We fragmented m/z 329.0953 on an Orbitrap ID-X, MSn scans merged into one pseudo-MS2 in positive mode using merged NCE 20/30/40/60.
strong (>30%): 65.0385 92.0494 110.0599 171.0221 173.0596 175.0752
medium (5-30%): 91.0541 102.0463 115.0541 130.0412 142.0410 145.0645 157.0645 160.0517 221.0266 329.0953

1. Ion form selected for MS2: [M+H]+
2. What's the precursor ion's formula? C17H17N2O3S+
3. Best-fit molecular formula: C17H16N2O3S
4. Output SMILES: N(Cc1ccccn1)S(=O)(=O)c1ccc(OC)c2ccccc12
